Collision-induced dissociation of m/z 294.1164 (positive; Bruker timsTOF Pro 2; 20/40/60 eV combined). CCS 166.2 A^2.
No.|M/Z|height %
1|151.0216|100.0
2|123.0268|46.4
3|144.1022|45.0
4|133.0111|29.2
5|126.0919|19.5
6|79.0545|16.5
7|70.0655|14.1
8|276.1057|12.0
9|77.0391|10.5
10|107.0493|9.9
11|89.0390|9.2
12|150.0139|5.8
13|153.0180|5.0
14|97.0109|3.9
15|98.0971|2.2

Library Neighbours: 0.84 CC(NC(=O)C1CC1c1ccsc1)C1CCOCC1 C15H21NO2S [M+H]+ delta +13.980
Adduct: [M+H]+
Candidate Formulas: C15H19NO3S (+1.9 ppm), C13H21F2NS2 (+2.6 ppm), C7H18ClF2N5O3 (+8.5 ppm); 25 CHNOPSFCl formulas within 10 ppm
Formula: C15H19NO3S
Rdbe: 7
Groups: carboxylic acid, amide, thiophene
Smiles: CC(CN(C(=O)C1CC1c1ccsc1)C1CC1)C(=O)O
